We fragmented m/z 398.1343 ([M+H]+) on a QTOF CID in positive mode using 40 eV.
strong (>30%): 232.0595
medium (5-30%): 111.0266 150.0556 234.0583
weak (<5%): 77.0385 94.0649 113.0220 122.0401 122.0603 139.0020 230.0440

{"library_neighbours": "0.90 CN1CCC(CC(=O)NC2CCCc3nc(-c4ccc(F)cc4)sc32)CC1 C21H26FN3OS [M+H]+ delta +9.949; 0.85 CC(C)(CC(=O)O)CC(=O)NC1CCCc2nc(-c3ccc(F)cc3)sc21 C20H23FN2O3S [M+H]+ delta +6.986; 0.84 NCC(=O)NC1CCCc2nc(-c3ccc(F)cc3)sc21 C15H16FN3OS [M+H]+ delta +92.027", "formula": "C21H20FN3O2S", "precursor_ion": "C21H21FN3O2S+", "diagnostic_ions": "77.0385 = phenyl", "smiles": "Cc1ccn(CC(=O)NC2CCCc3nc(-c4ccc(F)cc4)sc32)c(=O)c1"}
